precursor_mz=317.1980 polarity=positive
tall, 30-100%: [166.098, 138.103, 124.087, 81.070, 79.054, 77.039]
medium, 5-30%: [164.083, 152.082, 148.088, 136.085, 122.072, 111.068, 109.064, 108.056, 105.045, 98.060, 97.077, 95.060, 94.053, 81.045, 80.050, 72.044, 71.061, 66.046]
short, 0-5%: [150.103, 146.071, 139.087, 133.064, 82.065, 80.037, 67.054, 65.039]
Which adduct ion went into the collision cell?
[M+H]+
What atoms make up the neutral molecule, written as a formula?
C17H24N4O2
Annotate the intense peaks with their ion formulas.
166.098 C8H12N3O+, 138.103 C7H12N3+, 136.085 C7H10N3+, 124.087 C6H10N3+, 122.072 C6H8N3+, 81.070 C6H9+, 79.054 C6H7+, 77.039 C6H5+
Structural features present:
amide, morpholine, pyrimidine
Tentative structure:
CN(C)c1nccc(C2CN(C(=O)C3CC3C3CC3)CCO2)n1
Which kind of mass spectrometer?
Bruker timsTOF Pro 2
Energy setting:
60 eV
Collision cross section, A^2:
181.8
